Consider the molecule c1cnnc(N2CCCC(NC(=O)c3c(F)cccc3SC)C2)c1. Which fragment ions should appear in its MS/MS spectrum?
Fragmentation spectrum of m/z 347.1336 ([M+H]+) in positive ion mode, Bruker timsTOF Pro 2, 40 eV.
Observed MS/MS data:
peak 108.0566 / 14; peak 120.0571 / 3; peak 134.0721 / 12; peak 141.0177 / 6 C7H6FS+; peak 162.1032 / 42; peak 169.0125 / 100 C8H6FOS+; peak 180.1143 / 2; peak 252.0865 / 3 C13H15FNOS+
